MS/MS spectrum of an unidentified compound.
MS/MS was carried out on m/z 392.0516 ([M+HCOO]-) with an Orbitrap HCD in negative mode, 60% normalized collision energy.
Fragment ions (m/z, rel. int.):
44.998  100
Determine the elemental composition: C14H19BrFNO3
Structure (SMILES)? CC(O)(CN1CC(O)CC1CO)c1ccc(Br)cc1F
